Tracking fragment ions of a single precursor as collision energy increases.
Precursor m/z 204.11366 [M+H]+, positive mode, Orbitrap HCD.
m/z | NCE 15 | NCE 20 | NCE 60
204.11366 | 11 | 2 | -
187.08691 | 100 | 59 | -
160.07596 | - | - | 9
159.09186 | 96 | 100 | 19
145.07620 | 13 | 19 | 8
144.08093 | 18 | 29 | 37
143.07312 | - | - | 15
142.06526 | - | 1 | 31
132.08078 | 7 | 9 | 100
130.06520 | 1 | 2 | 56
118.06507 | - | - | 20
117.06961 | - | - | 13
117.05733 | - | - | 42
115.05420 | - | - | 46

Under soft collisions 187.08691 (C11H11N2O+) leads; under hard collisions 132.08078 (C9H10N+) leads.
Annotate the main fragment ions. 187.08691 C11H11N2O+; 159.09186 C10H11N2+; 144.08093 C10H10N+; 143.07312 C10H9N+; 142.06526 C10H8N+; 132.08078 C9H10N+; 130.06520 C9H8N+; 118.06507 C8H8N+
Identify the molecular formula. C11H13N3O
Predicted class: Indoles and derivatives / Tryptamines and derivatives
SMILES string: NC(=O)C(N)Cc1c[nH]c2ccccc12
Identity: L-Tryptophanamide
